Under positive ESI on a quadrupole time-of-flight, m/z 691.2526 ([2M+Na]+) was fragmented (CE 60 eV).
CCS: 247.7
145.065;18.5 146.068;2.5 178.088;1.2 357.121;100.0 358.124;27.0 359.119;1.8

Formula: C20H18N2O3. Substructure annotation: amide; lactam; benzene ring; furan. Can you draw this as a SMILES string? Cc1c(CNC(=O)C2CC(=O)Nc3ccccc32)oc2ccccc12.
